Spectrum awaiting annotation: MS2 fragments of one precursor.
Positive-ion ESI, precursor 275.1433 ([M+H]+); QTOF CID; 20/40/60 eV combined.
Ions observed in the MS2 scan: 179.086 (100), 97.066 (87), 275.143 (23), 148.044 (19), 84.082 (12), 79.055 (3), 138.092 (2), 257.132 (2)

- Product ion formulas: 179.086 C6H15N2O2S+; 148.044 C5H10NO2S+; 97.066 C6H9O+
- Which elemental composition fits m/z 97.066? C6H9O+
- what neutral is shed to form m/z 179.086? C6H8O
- Which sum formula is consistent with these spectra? C12H22N2O3S
- Predicted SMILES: CNS(=O)(=O)C1CCN(C(=O)C2CC2(C)C)CC1
